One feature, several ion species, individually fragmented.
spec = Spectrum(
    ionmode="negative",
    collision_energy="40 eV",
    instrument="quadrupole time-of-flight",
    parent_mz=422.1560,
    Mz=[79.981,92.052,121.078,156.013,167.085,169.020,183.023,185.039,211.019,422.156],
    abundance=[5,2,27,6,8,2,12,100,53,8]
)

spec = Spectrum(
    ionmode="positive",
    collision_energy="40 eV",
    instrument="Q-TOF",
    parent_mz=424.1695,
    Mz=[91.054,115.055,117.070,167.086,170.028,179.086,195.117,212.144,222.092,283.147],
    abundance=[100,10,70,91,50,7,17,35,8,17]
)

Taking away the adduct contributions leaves 423.1633 from 422.1560 as [M-H]-, 423.1622 from 424.1695 as [M+H]+.
FORMULA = C23H25N3O3S
FRAGMENTS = from the [M-H]- precursor, 185.039 C7H9N2O2S-; 183.023 C7H7N2O2S-; 156.013 C6H6NO2S-; 121.078 C7H9N2-; 79.981 H2NO2S-
NAME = 1-(3,3-diphenylpropyl)-3-[(3-sulfamoylphenyl)methyl]urea
SMILES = NS(=O)(=O)c1cccc(CNC(=O)NCCC(c2ccccc2)c2ccccc2)c1
